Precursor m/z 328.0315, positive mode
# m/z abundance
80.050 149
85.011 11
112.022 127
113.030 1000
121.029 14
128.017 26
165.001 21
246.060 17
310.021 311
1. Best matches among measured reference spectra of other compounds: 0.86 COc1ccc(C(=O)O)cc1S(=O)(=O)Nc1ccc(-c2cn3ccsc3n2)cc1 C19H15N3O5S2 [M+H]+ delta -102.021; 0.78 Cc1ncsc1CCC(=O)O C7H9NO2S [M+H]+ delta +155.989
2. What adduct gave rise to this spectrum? [M+H]+
3. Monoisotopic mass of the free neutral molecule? 327.0235
4. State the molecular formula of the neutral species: C13H13NO5S2
5. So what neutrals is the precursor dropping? H2O (water) to 310.021
6. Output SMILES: Cc1cc(C(=O)O)c(O)c(S(=O)(=O)Nc2cscc2C)c1
7. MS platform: Bruker timsTOF Pro 2
8. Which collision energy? stepped 20/40/60 eV
